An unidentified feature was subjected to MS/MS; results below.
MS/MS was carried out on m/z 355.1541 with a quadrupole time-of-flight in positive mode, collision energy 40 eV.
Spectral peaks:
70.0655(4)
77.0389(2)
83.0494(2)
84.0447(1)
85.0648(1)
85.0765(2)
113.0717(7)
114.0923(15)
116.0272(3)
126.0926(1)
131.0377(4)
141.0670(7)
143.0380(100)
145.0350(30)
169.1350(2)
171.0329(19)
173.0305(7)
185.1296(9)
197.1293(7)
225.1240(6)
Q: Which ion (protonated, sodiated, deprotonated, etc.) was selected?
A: [M+H]+
Q: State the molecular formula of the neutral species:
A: C16H23ClN4O3
Q: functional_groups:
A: amide; lactam; pyrazole; aryl chloride
Q: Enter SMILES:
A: Cc1nn(CC(=O)NC2CCN(C3CCOCC3)C2=O)c(C)c1Cl
